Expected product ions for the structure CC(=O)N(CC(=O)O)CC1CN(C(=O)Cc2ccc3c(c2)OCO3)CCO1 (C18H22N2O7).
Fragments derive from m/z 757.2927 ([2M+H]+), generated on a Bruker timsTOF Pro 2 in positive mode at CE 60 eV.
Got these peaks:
mz 100.0742 intens 9 C5H10NO+
mz 114.0558 intens 7 C5H8NO2+
mz 135.0454 intens 7 C8H7O2+
mz 171.1121 intens 6 C8H15N2O2+
mz 175.1084 intens 11 C7H15N2O3+
mz 199.1115 intens 6
mz 206.0806 intens 3 C11H12NO3+
mz 217.1185 intens 27 C9H17N2O4+
mz 248.0923 intens 8 C13H14NO4+
mz 291.1330 intens 35 C15H19N2O4+
mz 337.1397 intens 100 C16H21N2O6+
